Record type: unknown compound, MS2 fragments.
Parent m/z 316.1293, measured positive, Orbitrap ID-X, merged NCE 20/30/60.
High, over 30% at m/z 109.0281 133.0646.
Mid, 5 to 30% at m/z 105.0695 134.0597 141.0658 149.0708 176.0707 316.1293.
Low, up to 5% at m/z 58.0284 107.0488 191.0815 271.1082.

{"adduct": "[M+H]+", "formula": "C16H17N3O4", "smiles": "CC(=NNC(=O)c1ccoc1C)c1ccccc1OCC(N)=O"}
